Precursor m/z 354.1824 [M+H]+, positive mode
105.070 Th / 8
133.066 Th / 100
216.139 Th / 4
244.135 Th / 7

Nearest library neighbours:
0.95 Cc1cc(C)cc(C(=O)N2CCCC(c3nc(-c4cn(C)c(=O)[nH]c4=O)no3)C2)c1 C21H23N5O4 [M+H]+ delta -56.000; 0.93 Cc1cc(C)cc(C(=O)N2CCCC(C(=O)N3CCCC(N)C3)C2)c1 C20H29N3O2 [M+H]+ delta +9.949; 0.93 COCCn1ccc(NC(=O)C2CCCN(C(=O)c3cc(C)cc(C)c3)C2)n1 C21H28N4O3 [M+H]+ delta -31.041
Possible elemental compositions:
C20H23N3O3 (+3.3 ppm), C18H20FN7 (-3.7 ppm), C17H24F5NO (-7.6 ppm); 44 CHNOPSFCl formulas within 10 ppm
Identify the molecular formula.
C20H23N3O3
Groups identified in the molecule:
amide; benzene ring; pyridine; piperidine
Molecular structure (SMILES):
Cc1cc(C)cc(C(=O)N2CCCCC2C(=O)Nc2ncccc2O)c1
MS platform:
Bruker timsTOF Pro 2
Energy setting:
40 eV
